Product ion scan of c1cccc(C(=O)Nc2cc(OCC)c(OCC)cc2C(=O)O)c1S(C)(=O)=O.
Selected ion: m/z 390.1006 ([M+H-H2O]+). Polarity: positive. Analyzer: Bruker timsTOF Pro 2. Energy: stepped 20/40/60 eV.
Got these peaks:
105.0338 <4>[C7H5O+] 151.0220 <6> 151.9931 <5>[C7H4O2S+] 180.0653 <4>[C9H10NO3+] 183.0116 <69>[C8H7O3S+] 185.0094 <4> 254.0447 <4> 255.0515 <4> 334.0397 <6>[C15H12NO6S+] 346.0382 <4>[C16H12NO6S+] 362.0692 <13>[C17H16NO6S+] 390.1009 <100>[C19H20NO6S+]
